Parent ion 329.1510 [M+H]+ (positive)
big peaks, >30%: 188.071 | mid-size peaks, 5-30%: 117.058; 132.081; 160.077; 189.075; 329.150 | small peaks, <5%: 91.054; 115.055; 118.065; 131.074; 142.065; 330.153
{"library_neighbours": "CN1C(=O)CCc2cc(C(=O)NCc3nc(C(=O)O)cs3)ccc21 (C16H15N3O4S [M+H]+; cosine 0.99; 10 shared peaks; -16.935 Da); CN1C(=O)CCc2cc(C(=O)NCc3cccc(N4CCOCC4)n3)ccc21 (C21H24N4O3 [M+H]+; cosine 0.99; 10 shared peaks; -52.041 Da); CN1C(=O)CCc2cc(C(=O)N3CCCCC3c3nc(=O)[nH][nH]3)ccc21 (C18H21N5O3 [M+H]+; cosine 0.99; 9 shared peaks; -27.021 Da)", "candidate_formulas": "C11H20N8O2S (+2.2 ppm), C18H26ClFS (+2.9 ppm), C18H20N2O4 (+4.3 ppm), C14H26ClFO5 (-4.7 ppm), C12H25FN2O5S (-9.4 ppm); 49 CHNOPSFCl formulas within 10 ppm", "formula": "C18H20N2O4", "smiles": "C1(=O)CCc2cc(C(=O)N3C4CCC3C(C(=O)O)C4)ccc2N1C", "instrument": "Bruker timsTOF Pro 2", "collision_energy": "stepped 20/40/60 eV"}
